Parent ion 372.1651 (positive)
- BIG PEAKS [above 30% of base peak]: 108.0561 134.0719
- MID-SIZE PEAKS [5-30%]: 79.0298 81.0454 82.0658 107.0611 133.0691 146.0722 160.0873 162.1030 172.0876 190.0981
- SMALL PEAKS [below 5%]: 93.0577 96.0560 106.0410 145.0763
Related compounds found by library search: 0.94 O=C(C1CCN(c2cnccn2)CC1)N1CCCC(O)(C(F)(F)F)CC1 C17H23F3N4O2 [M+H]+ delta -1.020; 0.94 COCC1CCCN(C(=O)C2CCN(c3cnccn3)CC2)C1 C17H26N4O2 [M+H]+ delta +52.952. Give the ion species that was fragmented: [M+H]+. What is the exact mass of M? 371.1569. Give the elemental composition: C16H20F3N5O2. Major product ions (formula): 162.1030 C9H12N3+, 108.0561 C5H6N3+, 82.0658 C5H8N+. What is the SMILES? O=C1CN(C(=O)C2CCN(c3cnccn3)CC2)CN1CCC(F)(F)F. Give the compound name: 1-[1-(pyrazin-2-yl)piperidine-4-carbonyl]-3-(3,3,3-trifluoropropyl)imidazolidin-4-one. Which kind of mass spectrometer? Bruker timsTOF Pro 2. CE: 60 eV. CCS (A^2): 187.8.
